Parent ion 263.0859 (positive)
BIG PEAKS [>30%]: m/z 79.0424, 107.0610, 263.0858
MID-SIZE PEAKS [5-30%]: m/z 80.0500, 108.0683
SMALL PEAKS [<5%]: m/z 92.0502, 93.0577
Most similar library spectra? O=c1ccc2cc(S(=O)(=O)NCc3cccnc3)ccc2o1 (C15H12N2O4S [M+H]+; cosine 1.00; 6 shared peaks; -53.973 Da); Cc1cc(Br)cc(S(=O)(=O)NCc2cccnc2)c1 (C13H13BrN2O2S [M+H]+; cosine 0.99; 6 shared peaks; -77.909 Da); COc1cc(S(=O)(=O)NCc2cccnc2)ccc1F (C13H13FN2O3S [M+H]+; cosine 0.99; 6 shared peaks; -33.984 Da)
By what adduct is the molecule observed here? [M+H]+
Formula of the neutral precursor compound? C13H14N2O2S
Propose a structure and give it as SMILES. Cc1ccccc1S(=O)(=O)NCc1cccnc1
Instrument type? Bruker timsTOF Pro 2
CE: 20/40/60 eV combined
CCS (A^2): 162.1
